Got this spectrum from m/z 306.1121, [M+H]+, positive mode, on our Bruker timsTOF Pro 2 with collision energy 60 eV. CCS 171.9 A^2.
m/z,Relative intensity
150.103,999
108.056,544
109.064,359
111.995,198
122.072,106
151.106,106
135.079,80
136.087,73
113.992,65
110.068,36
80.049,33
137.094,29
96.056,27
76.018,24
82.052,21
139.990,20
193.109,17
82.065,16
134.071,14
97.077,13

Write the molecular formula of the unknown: C14H16ClN5O
Functional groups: amide; pyridine; aryl chloride
Translate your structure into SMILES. N(CCc1nnc2n1CCCC2)C(=O)c1ccc(Cl)cn1
Exam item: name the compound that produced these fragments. 5-chloro-N-(2-{5H,6H,7H,8H-[1,2,4]triazolo[4,3-a]pyridin-3-yl}ethyl)pyridine-2-carboxamide
